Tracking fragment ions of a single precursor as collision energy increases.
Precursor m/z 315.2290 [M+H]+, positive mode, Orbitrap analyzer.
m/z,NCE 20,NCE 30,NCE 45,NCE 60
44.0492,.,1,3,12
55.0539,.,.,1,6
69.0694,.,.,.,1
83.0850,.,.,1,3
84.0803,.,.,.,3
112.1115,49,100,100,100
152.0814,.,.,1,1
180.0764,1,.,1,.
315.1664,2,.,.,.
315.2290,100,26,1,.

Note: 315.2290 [C17H27N6+] is the top peak at low CE, replaced by 112.1115 [C7H14N+] once the energy is high.
Fragments	112.1115 C7H14N+, 44.0492 C2H6N+
Formula	C17H26N6
Name	2-METHYL-1-{[5-METHYL-7-(PYRROLIDIN-1-YL)-[1,2,4]TRIAZOLO[1,5-A]PYRIMIDIN-2-YL]METHYL}PIPERIDINE
Smiles	Cc1cc(N2CCCC2)n2nc(CN3CCCCC3C)nc2n1
